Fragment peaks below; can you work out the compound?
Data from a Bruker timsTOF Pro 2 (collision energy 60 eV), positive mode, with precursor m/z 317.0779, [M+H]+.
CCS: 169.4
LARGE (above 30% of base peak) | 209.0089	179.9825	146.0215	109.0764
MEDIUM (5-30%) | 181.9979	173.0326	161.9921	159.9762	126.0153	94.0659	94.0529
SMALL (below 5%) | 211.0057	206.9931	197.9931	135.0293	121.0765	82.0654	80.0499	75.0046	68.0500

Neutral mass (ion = [M+H]+): 317.0779 - 1.0073 = 316.0706 Da.
Of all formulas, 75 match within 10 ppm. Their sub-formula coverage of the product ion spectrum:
C12H13FN2O7 -0.2 ppm, 94%
C8H18ClN4O5P +0.9 ppm, 97%
C13H12ClF3N4 +1.2 ppm, 99%
C9H13F4N4O2P -1.9 ppm, 99%
C13H17FN2O2S2 -2.9 ppm, 99%
Rather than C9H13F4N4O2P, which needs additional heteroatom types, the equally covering C13H12ClF3N4 is selected (+1.2 ppm, RDBE 8).
Major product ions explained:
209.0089 C7H5ClF3N2+, loss of C6H8N2
181.9979 C6H4ClF3N+, loss of C7H9N3
179.9825 C6H2ClF3N+, loss of C7H11N3
173.0326 C7H4F3N2+, loss of C6H9ClN2
159.9762 C6HClF2N+, loss of C7H12FN3
146.0215 C6H3F3N+, loss of C7H10ClN3
109.0764 C6H9N2+, loss of C7H4ClF3N2
The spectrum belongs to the C13H12ClF3N4 compound c1nc2c(n1C)CCN(c1ncc(C(F)(F)F)cc1Cl)C2.
